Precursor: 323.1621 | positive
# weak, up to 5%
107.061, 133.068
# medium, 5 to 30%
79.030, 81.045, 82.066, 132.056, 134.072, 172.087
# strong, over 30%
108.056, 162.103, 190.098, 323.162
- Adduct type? [M+H]+
- Formula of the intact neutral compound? C17H18N6O
- What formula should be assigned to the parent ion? C17H19N6O+
- Compound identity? N-(1H-indazol-5-yl)-1-(pyrazin-2-yl)piperidine-4-carboxamide
- Proposed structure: O=C(Nc1ccc2[nH]ncc2c1)C1CCN(c2cnccn2)CC1
- Instrument: Bruker timsTOF Pro 2
- Energy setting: 20/40/60 eV combined
- Collision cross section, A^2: 181.6
